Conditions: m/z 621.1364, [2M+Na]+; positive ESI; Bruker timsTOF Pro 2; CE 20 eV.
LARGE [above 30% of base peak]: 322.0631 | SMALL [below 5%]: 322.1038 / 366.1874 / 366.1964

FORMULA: C12H14FN3O3S
FRAGMENTS: 322.0631 C12H14FN3NaO3S+
